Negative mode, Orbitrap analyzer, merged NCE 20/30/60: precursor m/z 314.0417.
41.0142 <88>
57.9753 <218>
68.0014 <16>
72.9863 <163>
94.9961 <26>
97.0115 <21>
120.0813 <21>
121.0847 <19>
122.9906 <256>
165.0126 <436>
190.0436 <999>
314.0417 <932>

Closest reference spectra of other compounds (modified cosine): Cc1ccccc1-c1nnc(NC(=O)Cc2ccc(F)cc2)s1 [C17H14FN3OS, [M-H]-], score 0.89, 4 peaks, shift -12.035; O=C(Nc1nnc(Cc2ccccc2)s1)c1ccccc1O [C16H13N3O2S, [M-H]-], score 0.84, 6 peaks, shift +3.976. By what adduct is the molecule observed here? [M-H]-. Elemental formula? C15H13N3OS2. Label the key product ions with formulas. 190.0436 C9H8N3S-, 122.9906 C6H3OS-. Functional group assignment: amide, benzene ring, thiophene. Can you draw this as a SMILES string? O=C(Cc1cccs1)Nc1nnc(Cc2ccccc2)s1.
